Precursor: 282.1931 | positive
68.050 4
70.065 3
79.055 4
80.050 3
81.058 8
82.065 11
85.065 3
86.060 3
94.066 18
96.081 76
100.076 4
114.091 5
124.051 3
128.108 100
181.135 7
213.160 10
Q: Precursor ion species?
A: [M+H]+
Q: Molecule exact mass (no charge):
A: 281.1852
Q: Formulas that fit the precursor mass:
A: C10H24FN5O3 (-1.8 ppm), C13H23N5O2 (+2.3 ppm), C10H27N5O2S (-9.7 ppm); 7 CHNOPSFCl formulas within 10 ppm
Q: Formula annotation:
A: C13H23N5O2
Q: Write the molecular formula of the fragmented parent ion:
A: C13H24N5O2+
Q: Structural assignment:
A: COC1CC(CN(C)C(=O)CCn2cncn2)N(C)C1
Q: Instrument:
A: Bruker timsTOF Pro 2
Q: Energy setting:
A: 40 eV
Q: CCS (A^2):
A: 161.2
